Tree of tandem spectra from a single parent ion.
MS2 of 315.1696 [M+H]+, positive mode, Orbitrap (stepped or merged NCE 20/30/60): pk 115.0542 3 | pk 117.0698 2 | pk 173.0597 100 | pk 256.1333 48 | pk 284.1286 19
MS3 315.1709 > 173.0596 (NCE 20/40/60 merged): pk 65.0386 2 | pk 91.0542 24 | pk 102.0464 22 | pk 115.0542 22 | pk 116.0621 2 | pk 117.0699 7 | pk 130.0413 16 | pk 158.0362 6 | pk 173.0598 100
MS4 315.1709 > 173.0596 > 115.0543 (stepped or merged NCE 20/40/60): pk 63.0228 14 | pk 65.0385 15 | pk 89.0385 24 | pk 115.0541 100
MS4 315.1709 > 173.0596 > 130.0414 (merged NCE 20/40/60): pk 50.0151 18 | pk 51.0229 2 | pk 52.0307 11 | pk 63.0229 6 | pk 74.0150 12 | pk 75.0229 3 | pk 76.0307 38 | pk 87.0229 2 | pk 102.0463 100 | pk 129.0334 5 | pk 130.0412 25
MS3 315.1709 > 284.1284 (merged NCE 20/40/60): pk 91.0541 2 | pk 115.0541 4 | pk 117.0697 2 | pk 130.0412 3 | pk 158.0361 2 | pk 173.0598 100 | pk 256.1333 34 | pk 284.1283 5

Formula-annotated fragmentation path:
C18H23N2O3+ -(C7H14N2O)-> C11H9O2+ -(C2H2O2)-> C9H7+
C18H23N2O3+ -(C7H14N2O)-> C11H9O2+ -(C2H3O)-> C9H6O+
C18H23N2O3+ -(CH5N)-> C17H18NO3+
FORMULA	C18H22N2O3
SMILES	CCc1ccc2occ(C(=O)N3CCCCC3C(=O)NC)c2c1
